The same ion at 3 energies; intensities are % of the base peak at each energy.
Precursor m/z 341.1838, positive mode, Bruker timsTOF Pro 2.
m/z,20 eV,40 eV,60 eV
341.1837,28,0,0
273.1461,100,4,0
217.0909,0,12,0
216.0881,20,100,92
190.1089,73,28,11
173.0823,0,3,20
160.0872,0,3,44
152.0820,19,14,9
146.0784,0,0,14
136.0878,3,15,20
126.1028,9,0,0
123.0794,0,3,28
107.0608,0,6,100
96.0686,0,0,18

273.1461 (C13H17N6O+) rules the low-energy spectrum, and 107.0608 (C6H7N2+) rules the high-energy one.
{"adduct": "[M+H]+", "fragments": "273.1461 C13H17N6O+; 216.0881 C10H10N5O+; 190.1089 C9H12N5+; 173.0823 C9H9N4+; 152.0820 C7H10N3O+; 136.0878 C7H10N3+; 107.0608 C6H7N2+; 96.0686 C5H8N2+", "formula": "C16H20N8O", "smiles": "Cc1cc(C)nc(-n2nccc2NC(=O)NCCCn2ccnc2)n1"}
